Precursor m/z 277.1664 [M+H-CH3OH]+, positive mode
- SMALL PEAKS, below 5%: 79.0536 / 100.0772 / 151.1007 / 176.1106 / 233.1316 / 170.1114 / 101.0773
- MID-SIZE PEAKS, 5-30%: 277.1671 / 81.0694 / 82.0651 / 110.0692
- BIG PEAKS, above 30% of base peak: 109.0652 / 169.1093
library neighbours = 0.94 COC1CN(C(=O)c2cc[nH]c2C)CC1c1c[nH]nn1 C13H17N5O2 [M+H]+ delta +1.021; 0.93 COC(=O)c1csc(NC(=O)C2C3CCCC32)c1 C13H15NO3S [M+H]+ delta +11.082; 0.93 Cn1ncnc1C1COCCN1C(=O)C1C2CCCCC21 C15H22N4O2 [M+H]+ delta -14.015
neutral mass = 308.1848
candidate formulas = C15H24N4O3 (+1.6 ppm), C15H27ClF2N2 (+7.3 ppm), C13H23F3N4O (+9.5 ppm); 14 CHNOPSFCl formulas within 10 ppm
formula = C15H24N4O3
fragments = 169.1093 C7H13N4O+, 109.0652 C7H9O+, 82.0651 C5H8N+, 81.0694 C6H9+
rdbe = 6
name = 1-(1-methoxycyclohexanecarbonyl)-3-[(1H-1,2,3-triazol-1-yl)methyl]pyrrolidin-3-ol
smiles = COC1(C(=O)N2CCC(O)(Cn3ccnn3)C2)CCCCC1
instrument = Bruker timsTOF Pro 2
collision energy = 20 eV
ccs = 162.9
